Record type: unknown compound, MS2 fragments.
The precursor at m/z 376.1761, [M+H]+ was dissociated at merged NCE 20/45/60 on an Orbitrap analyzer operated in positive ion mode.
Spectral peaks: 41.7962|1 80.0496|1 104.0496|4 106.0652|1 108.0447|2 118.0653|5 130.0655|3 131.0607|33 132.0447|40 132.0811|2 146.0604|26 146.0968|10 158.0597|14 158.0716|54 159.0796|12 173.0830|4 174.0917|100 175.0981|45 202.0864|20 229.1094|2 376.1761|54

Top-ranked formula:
C21H21N5O2
Suggested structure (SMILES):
O=C(CCC1Cc2ccccc2NC1=O)NCc1ccc(-n2ccnc2)nc1
